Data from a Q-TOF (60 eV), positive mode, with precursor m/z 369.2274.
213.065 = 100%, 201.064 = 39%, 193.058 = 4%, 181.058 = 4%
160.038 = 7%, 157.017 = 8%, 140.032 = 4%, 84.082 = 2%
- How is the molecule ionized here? [M+H]+
- Which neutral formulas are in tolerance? C21H36OS2 (-1.7 ppm), C21H28N4O2 (-3.0 ppm), C19H27F3N4 (+3.6 ppm), C14H28N10S (-4.9 ppm); 38 CHNOPSFCl formulas within 10 ppm
- So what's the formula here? C19H27F3N4
- Main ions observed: 213.065 C10H8F3N2+, 201.064 C9H8F3N2+, 181.058 C9H7F2N2+
- What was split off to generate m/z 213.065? C9H20N2
- Which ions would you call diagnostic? 84.082 = tetrahydropyridinium (piperidine type)
- Proposed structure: Cn1c(CNC2CC(C)(C)NC(C)(C)C2)nc2cc(C(F)(F)F)ccc21
- Substance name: 2,2,6,6-tetramethyl-N-{[1-methyl-5-(trifluoromethyl)-1H-1,3-benzodiazol-2-yl]methyl}piperidin-4-amine
